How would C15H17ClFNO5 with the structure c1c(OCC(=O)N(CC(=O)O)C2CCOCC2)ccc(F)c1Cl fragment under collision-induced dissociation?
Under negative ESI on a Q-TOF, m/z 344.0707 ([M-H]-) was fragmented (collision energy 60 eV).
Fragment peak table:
184.9800 3
144.9861 100 C6H3ClFO-
109.0101 41 C6H2FO-
89.0040 16
